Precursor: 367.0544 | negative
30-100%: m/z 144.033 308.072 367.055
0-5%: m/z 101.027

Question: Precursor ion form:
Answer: [M-H]-
Question: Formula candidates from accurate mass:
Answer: C14H16N4O4S2 (+1.0 ppm), C11H12ClF3N6O3 (+1.4 ppm), C11H18Cl2N6O2S (+7.5 ppm); 174 CHNOPSFCl formulas within 10 ppm
Question: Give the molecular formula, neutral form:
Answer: C14H16N4O4S2
Question: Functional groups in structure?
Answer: amide; sulfonamide; benzene ring
Question: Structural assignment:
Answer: c1cc(C(=O)Nc2nncs2)ccc1S(=O)(=O)NCC1CCCO1
Question: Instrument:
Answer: Bruker timsTOF Pro 2
Question: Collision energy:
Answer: stepped 20/40/60 eV
Question: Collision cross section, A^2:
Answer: 186.9
